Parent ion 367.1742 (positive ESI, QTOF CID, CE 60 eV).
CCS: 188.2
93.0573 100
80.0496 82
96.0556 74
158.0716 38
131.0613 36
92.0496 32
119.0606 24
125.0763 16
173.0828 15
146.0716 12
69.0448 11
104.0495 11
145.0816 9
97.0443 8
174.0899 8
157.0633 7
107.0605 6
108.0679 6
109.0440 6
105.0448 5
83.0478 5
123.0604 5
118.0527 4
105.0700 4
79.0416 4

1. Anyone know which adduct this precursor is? [M+H]+
2. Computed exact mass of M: 366.1667
3. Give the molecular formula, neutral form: C18H21F3N4O
4. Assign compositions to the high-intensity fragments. 158.0716 C9H8N3+, 125.0763 C8H10F+, 96.0556 C4H6N3+, 92.0496 C6H6N+, 80.0496 C5H6N+
5. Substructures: amide, pyridine, pyrazole, trifluoromethyl
6. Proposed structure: C(=O)(CC1CCC(C(F)(F)F)CC1)Nc1cnn(Cc2ccncc2)c1
